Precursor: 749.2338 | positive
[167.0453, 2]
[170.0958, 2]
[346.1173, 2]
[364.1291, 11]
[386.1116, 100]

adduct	[2M+Na]+
formula	C20H17N3O4
smiles	c1ccc(-c2ccccc2NC(=O)CN2C(=O)C(=O)N(C3CC3)C2=O)cc1
instrument	Bruker timsTOF Pro 2
collision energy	stepped 20/40/60 eV
ccs	256.9
